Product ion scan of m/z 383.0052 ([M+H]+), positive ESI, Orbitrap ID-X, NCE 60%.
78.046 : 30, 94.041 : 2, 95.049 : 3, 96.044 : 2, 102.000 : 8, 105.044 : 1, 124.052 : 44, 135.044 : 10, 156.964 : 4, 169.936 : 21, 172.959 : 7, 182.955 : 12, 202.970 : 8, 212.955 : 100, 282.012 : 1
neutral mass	381.9987
formula	C15H15BrN2O3S
diagnostic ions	135.044 = methylenedioxybenzyl or methoxybenzoyl
smiles	COc1ccc(Br)c(C(=O)N2CCC(Oc3nccs3)C2)c1
